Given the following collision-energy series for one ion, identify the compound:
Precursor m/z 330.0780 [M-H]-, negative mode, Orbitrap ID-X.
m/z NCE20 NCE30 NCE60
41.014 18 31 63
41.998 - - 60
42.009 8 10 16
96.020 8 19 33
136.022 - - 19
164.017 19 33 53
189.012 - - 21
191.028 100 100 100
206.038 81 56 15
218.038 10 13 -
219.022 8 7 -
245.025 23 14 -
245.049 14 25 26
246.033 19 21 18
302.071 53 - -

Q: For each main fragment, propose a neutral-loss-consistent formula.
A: 206.038 C9H8N3OS-; 136.022 C7H6NS-; 96.020 C3H2N3O-; 41.998 CNO-; 41.014 CHN2-
Q: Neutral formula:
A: C13H13N7O2S
Q: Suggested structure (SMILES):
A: Cc1noc(CNC(=O)c2c(-n3cnnn3)sc3c2CCC3)n1
